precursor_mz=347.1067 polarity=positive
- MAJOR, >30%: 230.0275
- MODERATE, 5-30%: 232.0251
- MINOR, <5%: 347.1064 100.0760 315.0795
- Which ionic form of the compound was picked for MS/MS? [M+H]+
- Exact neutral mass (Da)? 346.0987
- Which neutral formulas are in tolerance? C15H12F2N6O2 (+1.3 ppm), C18H14N6S (-1.9 ppm), C17H18N2O4S (+2.0 ppm); 94 CHNOPSFCl formulas within 10 ppm
- Formula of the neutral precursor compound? C17H18N2O4S
- Moieties: ester, amide, methoxy, benzene ring, thiophene
- Candidate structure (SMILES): COC(=O)CCCNC(=O)c1cccc(NC(=O)c2cccs2)c1
- Which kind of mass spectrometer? Bruker timsTOF Pro 2
- CE: 20 eV
- Collision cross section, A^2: 187.3
